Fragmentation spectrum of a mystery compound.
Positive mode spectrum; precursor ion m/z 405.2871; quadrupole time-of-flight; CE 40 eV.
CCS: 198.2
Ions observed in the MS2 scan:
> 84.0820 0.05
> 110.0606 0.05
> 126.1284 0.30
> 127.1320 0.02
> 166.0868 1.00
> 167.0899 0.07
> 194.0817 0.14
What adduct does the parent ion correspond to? [M+H]+. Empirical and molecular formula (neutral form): C22H36N4O3. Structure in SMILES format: Cc1ccn(CC(C)(O)C(=O)N2CCN(C3CCN(C(C)C)CC3)CC2)c(=O)c1.
